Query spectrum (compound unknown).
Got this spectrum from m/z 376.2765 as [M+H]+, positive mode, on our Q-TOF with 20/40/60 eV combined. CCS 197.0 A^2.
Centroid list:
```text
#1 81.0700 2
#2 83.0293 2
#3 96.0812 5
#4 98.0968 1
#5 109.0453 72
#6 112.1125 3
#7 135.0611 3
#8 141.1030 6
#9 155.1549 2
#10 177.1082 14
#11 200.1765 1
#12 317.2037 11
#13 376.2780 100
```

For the [M+H]+ case the neutral comes to 376.2765 - 1.0073 = 375.2692 Da.
Considering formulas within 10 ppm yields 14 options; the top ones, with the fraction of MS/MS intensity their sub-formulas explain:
C19H35F2N3O2 -1.4 ppm, 19%
C22H34FN3O +1.7 ppm, 100%
C15H31F2N9 +5.8 ppm, 71%
Discriminating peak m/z 141.1030: C22H34FN3O explains as C7H13N2O+; C15H31F2N9 has no candidate.
Result: C22H34FN3O explains the most MS/MS signal at +1.7 ppm, RDBE 7.
Fragment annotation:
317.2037 C19H26FN2O+, loss of C3H9N
177.1082 C12H14F+, loss of C10H21N3O
141.1030 C7H13N2O+, loss of C15H22FN
109.0453 C7H6F+, loss of C15H29N3O; fluorobenzyl
96.0812 C6H10N+, loss of C16H25FN2O
The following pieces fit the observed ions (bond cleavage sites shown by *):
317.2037 *C1CCN(CC(=O)NC(c2ccc(F)cc2)C2CCCC2)CC1
177.1082 *C(c1ccc(F)cc1)C1CCCC1
109.0453 *C(*)c1ccc(F)cc1
It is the C22H34FN3O compound drawn as CC(C)NC1CCN(CC(=O)NC(c2ccc(F)cc2)C2CCCC2)CC1.
The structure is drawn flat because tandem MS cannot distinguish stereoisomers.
